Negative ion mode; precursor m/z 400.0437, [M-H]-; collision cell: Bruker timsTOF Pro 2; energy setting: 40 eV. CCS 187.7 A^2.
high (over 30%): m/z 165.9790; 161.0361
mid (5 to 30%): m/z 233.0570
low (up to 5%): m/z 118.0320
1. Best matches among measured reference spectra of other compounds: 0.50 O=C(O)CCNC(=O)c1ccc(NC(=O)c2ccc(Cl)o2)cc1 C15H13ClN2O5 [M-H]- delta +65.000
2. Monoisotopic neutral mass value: 401.0504
3. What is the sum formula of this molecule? C18H15N3O4S2
4. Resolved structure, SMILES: O=C(O)CCNC(=O)c1ccc(NC(=O)c2cnc(-c3ccsc3)s2)cc1
